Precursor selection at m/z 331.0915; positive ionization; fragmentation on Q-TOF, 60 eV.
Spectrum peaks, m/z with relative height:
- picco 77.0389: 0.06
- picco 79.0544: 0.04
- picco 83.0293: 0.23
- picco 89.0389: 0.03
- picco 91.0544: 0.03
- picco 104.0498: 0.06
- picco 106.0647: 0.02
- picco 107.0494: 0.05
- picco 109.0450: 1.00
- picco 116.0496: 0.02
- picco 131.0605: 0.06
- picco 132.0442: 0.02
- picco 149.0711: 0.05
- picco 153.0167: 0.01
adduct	[M+H]+
formula	C17H15FN2O2S
smiles	c1ccc(-c2noc(CS(=O)Cc3cccc(F)c3)n2)c(C)c1
